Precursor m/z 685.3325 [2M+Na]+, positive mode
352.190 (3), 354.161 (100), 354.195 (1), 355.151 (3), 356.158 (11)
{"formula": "C18H25N3OS", "precursor_ion": "C36H50N6NaO2S2+", "fragments": "354.161 C18H25N3NaOS+", "instrument": "Bruker timsTOF Pro 2", "collision_energy": "60 eV", "ccs": "259.8"}
